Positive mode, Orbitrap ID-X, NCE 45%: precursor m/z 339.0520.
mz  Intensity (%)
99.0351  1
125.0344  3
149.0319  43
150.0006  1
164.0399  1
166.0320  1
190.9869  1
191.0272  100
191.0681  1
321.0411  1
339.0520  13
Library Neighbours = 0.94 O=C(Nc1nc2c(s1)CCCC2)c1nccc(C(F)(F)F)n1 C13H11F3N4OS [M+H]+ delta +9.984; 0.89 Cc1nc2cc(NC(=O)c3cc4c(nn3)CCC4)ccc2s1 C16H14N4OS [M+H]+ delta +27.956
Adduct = [M+H]+
Formula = C14H9F3N4OS
Smiles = c1cc(NC(=O)c2nccc(C(F)(F)F)n2)cc2nc(C)sc12
Name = N-(2-methyl-1,3-benzothiazol-5-yl)-4-(trifluoromethyl)pyrimidine-2-carboxamide
